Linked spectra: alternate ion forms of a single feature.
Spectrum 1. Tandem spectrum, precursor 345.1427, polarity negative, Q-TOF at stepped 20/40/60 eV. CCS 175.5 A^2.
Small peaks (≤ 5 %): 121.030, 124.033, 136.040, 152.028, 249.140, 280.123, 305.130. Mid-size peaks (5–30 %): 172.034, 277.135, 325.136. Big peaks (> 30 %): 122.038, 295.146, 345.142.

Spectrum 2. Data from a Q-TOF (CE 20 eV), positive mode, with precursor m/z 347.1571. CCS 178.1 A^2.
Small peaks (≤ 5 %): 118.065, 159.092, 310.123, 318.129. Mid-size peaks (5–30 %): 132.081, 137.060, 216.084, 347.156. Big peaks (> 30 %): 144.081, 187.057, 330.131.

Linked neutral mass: 346.1500 from 345.1427 as [M-H]-, 346.1498 from 347.1571 as [M+H]+
Formula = C19H20F2N2O2
Fragments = from the [M+H]+ precursor, 330.131 C19H18F2NO2+; 216.084 C10H12F2NO2+; 187.057 C9H9F2O2+; 137.060 C8H9O2+; 132.081 C9H10N+
Smiles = COc1cc(CNCCc2c[nH]c3ccccc23)ccc1OC(F)F
